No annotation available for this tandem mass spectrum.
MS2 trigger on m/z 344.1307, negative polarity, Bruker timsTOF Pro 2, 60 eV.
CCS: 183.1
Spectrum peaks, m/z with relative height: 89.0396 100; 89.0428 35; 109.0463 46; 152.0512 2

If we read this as [M-H]-, the neutral should be 344.1307 + 1.0073 = 345.1380 Da.
Taking C19H20FNO4 from the 60 candidates at 10 ppm (+1.0 ppm error, RDBE 10).
How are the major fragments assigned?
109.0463 C7H6F-, loss of C12H13NO4
89.0396 C7H5-, loss of C12H14FNO4
Possible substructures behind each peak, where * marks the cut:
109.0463 *c1cccc(F)c1C
89.0396 *c1cccc(*)c1C
The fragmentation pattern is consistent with COc1cccc(C(C)(CC(=O)O)NC(=O)c2cccc(F)c2C)c1, formula C19H20FNO4.
